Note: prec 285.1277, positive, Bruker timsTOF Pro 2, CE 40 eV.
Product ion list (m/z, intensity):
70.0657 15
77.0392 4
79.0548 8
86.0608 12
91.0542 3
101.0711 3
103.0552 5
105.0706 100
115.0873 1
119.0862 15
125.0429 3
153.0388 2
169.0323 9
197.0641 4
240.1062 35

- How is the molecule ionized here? [M+H]+
- Neutral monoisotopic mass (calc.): 284.1195
- Report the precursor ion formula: C13H21N2O3S+
- Which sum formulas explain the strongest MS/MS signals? 240.1062 C12H18NO2S+; 105.0706 C8H9+; 70.0657 C4H8N+
- What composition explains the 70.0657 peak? C4H8N+
- Which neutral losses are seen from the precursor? CH3NO (formamide (or NH3 + CO)) to 240.1062
- Substructure-indicative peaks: 77.0392 = phenyl
- Candidate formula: C13H20N2O3S
- Unsaturation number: 5
- List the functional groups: amide; tertiary amine; benzene ring
- Which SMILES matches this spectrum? Cc1ccc(C)c(S(=O)(=O)CCN(C)CC(N)=O)c1
